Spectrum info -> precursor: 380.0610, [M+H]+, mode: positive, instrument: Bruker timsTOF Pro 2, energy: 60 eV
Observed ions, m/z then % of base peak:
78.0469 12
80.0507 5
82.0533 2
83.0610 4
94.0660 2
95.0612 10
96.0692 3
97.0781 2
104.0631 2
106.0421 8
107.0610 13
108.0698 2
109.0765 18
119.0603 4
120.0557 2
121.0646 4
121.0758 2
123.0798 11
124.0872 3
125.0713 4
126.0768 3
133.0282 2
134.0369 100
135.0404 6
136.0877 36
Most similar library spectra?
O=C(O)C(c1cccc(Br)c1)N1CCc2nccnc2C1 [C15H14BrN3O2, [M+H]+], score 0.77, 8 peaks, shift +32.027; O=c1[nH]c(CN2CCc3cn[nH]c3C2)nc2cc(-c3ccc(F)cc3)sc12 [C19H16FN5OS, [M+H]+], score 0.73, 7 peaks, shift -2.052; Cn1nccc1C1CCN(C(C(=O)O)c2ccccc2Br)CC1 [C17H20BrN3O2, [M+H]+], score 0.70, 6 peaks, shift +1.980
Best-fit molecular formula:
C16H18BrN3O3
Which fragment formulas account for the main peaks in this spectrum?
136.0877 C7H10N3+; 109.0765 C6H9N2+; 107.0610 C6H7N2+
Present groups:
carboxylic acid, tertiary amine, benzene ring, morpholine, pyrazole, aryl bromide
Structure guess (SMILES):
Cn1cc(C2CN(C(C(=O)O)c3ccccc3Br)CCO2)cn1
What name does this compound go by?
2-(2-bromophenyl)-2-[2-(1-methyl-1H-pyrazol-4-yl)morpholin-4-yl]acetic acid
